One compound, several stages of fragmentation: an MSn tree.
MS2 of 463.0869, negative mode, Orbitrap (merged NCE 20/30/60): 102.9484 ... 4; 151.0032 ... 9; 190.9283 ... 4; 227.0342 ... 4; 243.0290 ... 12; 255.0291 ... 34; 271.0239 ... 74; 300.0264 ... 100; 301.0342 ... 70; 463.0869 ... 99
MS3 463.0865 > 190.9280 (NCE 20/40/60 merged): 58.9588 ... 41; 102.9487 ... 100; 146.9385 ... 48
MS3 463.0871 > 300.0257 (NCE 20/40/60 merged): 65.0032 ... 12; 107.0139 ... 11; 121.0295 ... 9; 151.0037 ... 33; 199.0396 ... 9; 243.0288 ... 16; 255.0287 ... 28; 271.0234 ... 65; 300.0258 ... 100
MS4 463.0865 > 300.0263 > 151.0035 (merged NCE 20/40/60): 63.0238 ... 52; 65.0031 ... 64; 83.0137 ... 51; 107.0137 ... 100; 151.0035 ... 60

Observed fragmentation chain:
C21H19O12- -(C6H11O5)-> C15H8O7-
What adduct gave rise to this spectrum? [M-H]-
Which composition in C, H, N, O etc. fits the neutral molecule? C21H20O12
Which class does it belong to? Flavonoids / Flavonoid glycosides
Give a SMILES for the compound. O=c1c(OC2OC(CO)C(O)C(O)C2O)c(-c2ccc(O)c(O)c2)oc2cc(O)cc(O)c12
